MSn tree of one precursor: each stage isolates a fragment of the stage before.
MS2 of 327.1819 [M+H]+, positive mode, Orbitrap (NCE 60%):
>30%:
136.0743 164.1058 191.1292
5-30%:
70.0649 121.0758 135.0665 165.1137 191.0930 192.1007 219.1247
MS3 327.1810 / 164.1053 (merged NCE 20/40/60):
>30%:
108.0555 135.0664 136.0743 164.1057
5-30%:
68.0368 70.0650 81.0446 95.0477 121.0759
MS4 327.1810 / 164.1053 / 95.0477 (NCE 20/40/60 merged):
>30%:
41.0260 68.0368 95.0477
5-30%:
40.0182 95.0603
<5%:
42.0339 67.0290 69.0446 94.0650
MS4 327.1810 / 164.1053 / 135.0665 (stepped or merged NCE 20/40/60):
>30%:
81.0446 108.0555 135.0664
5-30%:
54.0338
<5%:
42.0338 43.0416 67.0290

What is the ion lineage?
C18H23N4O2+, minus C10H11O2 gives C8H12N4+, minus C4H7N gives C4H5N3+
C18H23N4O2+, minus C10H11O2 gives C8H12N4+, minus C2H5 gives C6H7N4+
What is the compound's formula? C18H22N4O2. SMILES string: Cc1cccc(OC(C)C(=O)Nc2cc(N3CCCC3)ncn2)c1.
